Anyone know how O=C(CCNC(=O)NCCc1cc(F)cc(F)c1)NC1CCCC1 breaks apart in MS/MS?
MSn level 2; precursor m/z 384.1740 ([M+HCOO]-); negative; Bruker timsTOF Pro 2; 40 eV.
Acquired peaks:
126.0928	48
138.0926	64
155.1190	100
